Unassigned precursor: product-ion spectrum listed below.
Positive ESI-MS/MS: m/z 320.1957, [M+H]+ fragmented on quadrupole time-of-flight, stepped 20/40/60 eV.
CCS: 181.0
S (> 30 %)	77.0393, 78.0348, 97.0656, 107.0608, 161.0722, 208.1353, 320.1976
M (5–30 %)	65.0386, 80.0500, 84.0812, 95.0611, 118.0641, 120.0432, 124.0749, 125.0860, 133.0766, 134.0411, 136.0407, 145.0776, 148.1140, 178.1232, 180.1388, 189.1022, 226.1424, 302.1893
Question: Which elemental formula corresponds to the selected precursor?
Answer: C17H26N3O3+
Question: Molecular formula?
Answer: C17H25N3O3
Question: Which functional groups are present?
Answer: amide, alcohol, tertiary amine, pyridine, piperidine
Question: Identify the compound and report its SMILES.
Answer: O=C(Nc1ccccn1)C1CCCN(CC2(O)CCOCC2)C1
